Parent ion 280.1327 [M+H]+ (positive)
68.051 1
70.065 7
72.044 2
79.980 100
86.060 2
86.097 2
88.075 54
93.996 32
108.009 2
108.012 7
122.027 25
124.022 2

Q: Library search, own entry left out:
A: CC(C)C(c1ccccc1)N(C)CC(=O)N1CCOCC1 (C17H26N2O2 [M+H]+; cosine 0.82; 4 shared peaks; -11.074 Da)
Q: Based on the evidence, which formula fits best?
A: C10H21N3O4S
Q: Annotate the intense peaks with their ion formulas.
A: 122.027 C3H8NO2S+; 108.012 C2H6NO2S+; 93.996 CH4NO2S+; 88.075 C4H10NO+; 79.980 H2NO2S+; 70.065 C4H8N+
Q: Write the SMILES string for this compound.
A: CCNC(=O)CN(CC)S(=O)(=O)N1CCOCC1
Q: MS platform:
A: Bruker timsTOF Pro 2
Q: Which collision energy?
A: 60 eV
Q: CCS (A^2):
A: 156.6
